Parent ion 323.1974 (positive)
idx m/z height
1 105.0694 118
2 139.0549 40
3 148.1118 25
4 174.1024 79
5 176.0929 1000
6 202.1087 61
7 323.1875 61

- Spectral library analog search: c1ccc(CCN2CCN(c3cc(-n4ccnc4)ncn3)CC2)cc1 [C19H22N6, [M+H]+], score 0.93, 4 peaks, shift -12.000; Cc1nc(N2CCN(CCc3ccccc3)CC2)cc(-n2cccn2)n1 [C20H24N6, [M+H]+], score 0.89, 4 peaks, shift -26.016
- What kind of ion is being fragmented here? [M+H]+
- Which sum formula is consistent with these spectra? C18H22N6
- Output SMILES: Cn1cnc2c(N3CCN(CCc4ccccc4)CC3)ncnc21
- Which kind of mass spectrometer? Orbitrap ID-X
- CE: 45% (normalized)
